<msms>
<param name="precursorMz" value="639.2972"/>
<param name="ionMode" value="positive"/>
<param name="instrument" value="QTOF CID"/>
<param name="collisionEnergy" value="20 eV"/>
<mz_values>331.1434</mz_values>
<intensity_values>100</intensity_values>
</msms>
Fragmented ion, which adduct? [2M+Na]+
Write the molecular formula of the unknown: C16H21FN2O3
Determine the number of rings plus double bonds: 7
